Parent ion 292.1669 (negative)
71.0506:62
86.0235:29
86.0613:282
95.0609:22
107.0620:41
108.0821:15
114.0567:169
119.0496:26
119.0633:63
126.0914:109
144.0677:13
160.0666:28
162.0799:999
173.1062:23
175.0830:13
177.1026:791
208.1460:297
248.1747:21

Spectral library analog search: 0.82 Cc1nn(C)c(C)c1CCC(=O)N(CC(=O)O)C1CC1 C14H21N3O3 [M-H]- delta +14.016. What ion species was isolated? [M-H]-. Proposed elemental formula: C15H23N3O3. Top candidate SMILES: Cc1nn(C)c(C)c1CC(C)C(=O)N(CC(=O)O)C1CC1. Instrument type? Bruker timsTOF Pro 2. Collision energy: 40 eV. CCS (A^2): 180.4.
